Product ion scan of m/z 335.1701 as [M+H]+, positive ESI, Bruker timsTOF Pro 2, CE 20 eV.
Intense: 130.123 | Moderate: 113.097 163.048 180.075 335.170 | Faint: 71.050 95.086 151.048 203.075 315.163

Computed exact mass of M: 334.1617
Composition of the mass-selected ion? C14H22F3N4O2+
Major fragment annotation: 180.075 C6H9F3N3+; 163.048 C6H6F3N2+; 130.123 C7H16NO+; 113.097 C7H13O+; 71.050 C4H7O+
Formula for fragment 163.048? C6H6F3N2+
Mass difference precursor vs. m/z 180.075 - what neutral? C8H13NO2
Formula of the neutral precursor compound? C14H21F3N4O2
RDBE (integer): 5
Identify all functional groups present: urea; pyrazole; trifluoromethyl
Candidate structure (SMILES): CCC(NC(=O)NCc1cn(C)nc1C(F)(F)F)C1CCCO1
